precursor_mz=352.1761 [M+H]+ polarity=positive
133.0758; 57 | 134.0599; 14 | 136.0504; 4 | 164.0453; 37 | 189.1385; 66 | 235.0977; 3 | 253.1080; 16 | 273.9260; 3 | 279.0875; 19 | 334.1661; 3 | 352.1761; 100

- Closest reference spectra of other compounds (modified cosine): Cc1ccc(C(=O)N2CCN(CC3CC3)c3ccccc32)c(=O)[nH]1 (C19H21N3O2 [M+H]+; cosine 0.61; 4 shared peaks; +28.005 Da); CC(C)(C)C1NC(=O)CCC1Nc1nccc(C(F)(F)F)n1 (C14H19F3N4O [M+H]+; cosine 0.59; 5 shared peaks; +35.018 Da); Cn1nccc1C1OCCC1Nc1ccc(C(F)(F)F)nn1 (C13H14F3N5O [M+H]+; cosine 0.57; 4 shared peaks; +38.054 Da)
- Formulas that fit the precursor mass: C11H25N7O4S (-0.1 ppm), C19H21N5O2 (-2.0 ppm), C14H24F3N5S (-4.6 ppm); 21 CHNOPSFCl formulas within 5 ppm
- Write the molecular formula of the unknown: C19H21N5O2
- What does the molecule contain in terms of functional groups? amide, benzene ring, pyridine, pyrazole
- Compound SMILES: Cc1cc(C(=O)NCC(C)C)ccc1NC(=O)c1ccc2[nH]ncc2n1
- Instrument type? Orbitrap ID-X
- Collision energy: NCE 20
